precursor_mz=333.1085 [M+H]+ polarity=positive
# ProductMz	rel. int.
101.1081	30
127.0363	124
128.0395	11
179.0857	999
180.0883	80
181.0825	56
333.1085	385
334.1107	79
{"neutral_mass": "332.1006", "formula": "C14H18F2N2O3S", "fragments": "127.0363 C7H5F2+", "groups": "amide; sulfonamide; benzene ring; piperazine; aryl fluoride", "smiles": "CC1CN(C(=O)Cc2cc(F)ccc2F)CCN1S(C)(=O)=O", "instrument": "Bruker timsTOF Pro 2", "collision_energy": "20 eV", "ccs": "167.6"}
